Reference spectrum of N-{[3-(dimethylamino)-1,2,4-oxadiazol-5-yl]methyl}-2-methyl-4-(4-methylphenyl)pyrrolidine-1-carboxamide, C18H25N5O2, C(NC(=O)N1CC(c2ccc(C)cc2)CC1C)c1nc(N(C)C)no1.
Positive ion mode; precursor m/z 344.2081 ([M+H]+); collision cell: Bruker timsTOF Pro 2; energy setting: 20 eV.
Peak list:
105.0703   4 C8H9+; 119.0495   9
126.0667   8 C5H8N3O+; 159.1172   100 C12H15+
160.0761   12 C10H10NO+; 169.0725   3 C6H9N4O2+
176.1434   4 C12H18N+; 202.1229   76 C13H16NO+
219.1495   7 C13H19N2O+; 259.1447   7
344.2084   4 C18H26N5O2+
Ion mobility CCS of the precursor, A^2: 269.2
